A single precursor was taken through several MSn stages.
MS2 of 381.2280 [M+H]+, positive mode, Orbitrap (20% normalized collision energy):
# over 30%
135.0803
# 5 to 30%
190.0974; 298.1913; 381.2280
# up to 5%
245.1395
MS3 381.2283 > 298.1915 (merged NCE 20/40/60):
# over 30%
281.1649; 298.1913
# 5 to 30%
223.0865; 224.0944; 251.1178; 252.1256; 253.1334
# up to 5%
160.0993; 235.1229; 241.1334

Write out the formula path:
C22H29N4O2+ -(C4H5NO)-> C18H24N3O+
- From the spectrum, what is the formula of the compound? C22H28N4O2
- What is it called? N-CYCLOPROPYL-6-(3-{[(2-ETHOXYPHENYL)METHYL]AMINO}PYRROLIDIN-1-YL)PYRIDINE-3-CARBOXAMIDE
- Output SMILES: C1(NC(=O)c2ccc(N3CCC(NCc4ccccc4OCC)C3)nc2)CC1
